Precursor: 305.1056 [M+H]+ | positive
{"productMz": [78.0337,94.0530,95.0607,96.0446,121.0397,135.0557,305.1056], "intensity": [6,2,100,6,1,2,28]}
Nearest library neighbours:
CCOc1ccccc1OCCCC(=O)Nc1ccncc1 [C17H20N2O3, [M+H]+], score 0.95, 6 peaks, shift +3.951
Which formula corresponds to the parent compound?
C16H17ClN2O2
Deduced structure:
Cc1cc(Cl)ccc1OCCCC(=O)Nc1ccncc1
Instrument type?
Bruker timsTOF Pro 2
Collision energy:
20/40/60 eV combined
Collision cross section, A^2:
169.7
